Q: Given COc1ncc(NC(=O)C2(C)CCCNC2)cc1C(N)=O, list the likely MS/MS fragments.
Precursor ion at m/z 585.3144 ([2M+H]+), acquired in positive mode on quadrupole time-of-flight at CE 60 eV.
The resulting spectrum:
above 30% of base peak | 98.0971 [C6H12N+]
5-30% | 126.0922 [C7H12NO+]; 168.0772 [C7H10N3O2+]; 258.1233 [C14H16N3O2+]; 293.1624 [C14H21N4O3+]
below 5% | 70.0662 [C4H8N+]; 151.0513 [C7H7N2O2+]
